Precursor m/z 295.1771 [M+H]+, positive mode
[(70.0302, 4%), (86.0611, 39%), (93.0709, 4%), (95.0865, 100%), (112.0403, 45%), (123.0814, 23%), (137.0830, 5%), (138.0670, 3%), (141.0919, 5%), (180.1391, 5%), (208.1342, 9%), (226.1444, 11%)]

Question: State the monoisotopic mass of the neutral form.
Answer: 294.1692
Question: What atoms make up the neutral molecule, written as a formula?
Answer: C14H22N4O3
Question: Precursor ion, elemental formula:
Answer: C14H23N4O3+
Question: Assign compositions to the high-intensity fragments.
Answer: 226.1444 C12H20NO3+; 208.1342 C12H18NO2+; 180.1391 C11H18NO+; 141.0919 C8H13O2+; 123.0814 C8H11O+; 112.0403 C5H6NO2+; 95.0865 C7H11+; 86.0611 C4H8NO+
Question: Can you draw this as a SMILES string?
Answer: O=C(CCCn1cncn1)NC1CCCCCC1C(=O)O
Question: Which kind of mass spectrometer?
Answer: Bruker timsTOF Pro 2
Question: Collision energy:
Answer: 40 eV
Question: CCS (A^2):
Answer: 166.9
